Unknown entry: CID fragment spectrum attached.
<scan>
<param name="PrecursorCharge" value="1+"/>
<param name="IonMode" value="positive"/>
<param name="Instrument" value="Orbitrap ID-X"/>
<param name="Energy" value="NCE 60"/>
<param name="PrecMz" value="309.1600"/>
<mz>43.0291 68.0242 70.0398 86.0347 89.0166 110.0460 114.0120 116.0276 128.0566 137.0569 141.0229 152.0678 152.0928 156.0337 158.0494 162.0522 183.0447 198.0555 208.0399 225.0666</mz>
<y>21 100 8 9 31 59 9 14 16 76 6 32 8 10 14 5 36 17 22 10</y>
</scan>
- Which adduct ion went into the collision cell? [M+H]+
- Which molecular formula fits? C12H20N8S
- Which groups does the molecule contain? aniline nitrogen; thioether
- Proposed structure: CSc1ncn(-c2nc(NC(C)C)nc(NC(C)C)n2)n1
- Any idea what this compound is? 6-[3-(METHYLSULFANYL)-1H-1,2,4-TRIAZOL-1-YL]-N2,N4-BIS(PROPAN-2-YL)-1,3,5-TRIAZINE-2,4-DIAMINE
